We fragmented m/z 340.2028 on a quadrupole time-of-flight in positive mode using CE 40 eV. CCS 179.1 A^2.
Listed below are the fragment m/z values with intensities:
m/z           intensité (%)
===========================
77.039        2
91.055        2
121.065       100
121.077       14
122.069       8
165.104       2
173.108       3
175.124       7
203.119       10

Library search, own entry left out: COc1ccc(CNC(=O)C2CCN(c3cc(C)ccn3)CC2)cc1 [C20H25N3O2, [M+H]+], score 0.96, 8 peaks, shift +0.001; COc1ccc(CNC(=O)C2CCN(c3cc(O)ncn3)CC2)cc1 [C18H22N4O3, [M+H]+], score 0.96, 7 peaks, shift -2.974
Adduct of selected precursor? [M+H]+
Neutral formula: C20H25N3O2
Annotation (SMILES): COc1ccc(CNC(=O)C2CCN(c3cccc(C)n3)CC2)cc1
Which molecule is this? N-[(4-methoxyphenyl)methyl]-1-(6-methylpyridin-2-yl)piperidine-4-carboxamide
